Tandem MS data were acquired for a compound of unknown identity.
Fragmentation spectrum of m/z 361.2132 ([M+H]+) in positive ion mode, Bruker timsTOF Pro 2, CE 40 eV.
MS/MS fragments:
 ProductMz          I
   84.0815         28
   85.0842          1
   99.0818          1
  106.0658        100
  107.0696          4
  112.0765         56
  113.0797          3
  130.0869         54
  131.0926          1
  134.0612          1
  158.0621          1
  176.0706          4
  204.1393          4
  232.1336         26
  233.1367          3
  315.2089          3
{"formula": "C20H28N2O4", "smiles": "CC(C)(C)CC(=O)Nc1ccc(CC(=O)N2CCCC(C(=O)O)C2)cc1"}
